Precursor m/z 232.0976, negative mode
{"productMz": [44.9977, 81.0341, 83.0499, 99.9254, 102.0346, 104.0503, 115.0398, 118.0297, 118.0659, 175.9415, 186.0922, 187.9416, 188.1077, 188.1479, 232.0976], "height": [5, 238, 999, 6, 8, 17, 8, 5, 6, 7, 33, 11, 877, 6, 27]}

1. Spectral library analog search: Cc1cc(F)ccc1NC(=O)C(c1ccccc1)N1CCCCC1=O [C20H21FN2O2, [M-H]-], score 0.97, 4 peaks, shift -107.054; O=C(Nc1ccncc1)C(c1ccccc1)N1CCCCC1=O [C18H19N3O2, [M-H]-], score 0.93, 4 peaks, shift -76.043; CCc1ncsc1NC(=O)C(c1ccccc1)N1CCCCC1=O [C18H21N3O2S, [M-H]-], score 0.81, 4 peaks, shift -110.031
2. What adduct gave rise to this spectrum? [M-H]-
3. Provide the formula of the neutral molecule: C13H15NO3
4. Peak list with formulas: 188.1077 C12H14NO-, 186.0922 C12H12NO-, 83.0499 C5H7O-, 81.0341 C5H5O-
5. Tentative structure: O=C(O)C(c1ccccc1)N1CCCCC1=O
6. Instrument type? Orbitrap ID-X
7. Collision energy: NCE 15/20/60 merged
